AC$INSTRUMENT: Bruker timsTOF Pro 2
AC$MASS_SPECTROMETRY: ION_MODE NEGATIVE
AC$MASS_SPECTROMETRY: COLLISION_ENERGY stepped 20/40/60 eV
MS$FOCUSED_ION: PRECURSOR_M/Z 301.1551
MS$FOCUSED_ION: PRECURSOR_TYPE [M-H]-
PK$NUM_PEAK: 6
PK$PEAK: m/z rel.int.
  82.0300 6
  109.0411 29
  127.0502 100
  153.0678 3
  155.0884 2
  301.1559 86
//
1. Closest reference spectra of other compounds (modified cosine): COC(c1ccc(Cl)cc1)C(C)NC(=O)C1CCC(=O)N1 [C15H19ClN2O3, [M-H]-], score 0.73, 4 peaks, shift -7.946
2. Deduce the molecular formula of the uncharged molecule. C17H22N2O3
3. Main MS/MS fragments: 153.0678 C7H9N2O2-; 127.0502 C5H7N2O2-; 109.0411 C5H5N2O-; 82.0300 C4H4NO-
4. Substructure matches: amide, lactam, alcohol, benzene ring, piperidine
5. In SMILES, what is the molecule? O=C1CCC(C(=O)N2CCC(c3ccccc3CO)CC2)N1
6. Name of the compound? 5-{4-[2-(hydroxymethyl)phenyl]piperidine-1-carbonyl}pyrrolidin-2-one
